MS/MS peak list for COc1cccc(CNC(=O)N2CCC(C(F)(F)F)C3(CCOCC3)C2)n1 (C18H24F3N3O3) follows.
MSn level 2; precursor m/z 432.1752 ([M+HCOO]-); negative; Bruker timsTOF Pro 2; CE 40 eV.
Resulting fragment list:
m_z <- c(135.0579, 163.0505, 182.0975, 366.1682, 387.1785)
h <- c(30, 100, 40, 8, 12)
ion <- c(NA, "C8H7N2O2-", NA, NA, NA)
